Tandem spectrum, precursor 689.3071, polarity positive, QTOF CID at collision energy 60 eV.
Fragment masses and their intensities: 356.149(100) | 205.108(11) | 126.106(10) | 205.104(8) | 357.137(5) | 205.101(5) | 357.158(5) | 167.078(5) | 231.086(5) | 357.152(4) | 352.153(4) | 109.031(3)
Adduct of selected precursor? [2M+Na]+
Formula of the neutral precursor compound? C16H20FN5O2
Structural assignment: Cc1nn(C)c(C)c1NC(=O)CNC(=O)NCc1ccc(F)cc1
What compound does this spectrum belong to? 2-({[(4-fluorophenyl)methyl]carbamoyl}amino)-N-(1,3,5-trimethyl-1H-pyrazol-4-yl)acetamide
